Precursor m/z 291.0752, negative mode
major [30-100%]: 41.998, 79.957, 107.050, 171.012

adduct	[M+Cl]-
formula	C11H16N2O5
fragments	41.998 CNO-
class	Nucleosides, nucleotides, and analogues > Pyrimidine nucleosides > Pyrimidine 2-deoxyribonucleosides
smiles	C1(O)CC(n2cc(CC)c(=O)[nH]c2=O)OC1CO
name	edoxudine
instrument	Orbitrap ID-X
collision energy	NCE 60%
